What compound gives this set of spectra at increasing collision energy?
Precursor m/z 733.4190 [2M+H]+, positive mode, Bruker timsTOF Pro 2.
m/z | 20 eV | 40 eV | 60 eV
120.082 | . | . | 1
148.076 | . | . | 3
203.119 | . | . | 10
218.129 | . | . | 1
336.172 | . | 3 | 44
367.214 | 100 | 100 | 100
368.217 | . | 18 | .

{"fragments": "367.214 C21H27N4O2+, 336.172 C20H22N3O2+", "formula": "C21H26N4O2", "smiles": "CNC(=O)c1ccc(CNC(=O)c2ccc(N3CCC(C)CC3)nc2)cc1", "name": "N-{[4-(methylcarbamoyl)phenyl]methyl}-6-(4-methylpiperidin-1-yl)pyridine-3-carboxamide"}
